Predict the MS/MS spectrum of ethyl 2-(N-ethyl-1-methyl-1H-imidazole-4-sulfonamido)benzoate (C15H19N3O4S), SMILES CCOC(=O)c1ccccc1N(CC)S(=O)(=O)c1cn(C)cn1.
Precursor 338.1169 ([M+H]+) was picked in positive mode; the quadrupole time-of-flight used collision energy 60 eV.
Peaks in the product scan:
strong (>30%): 146.061 132.045
medium (5-30%): 118.066 105.035 104.051 77.040
weak (<5%): 130.066 91.055 81.046
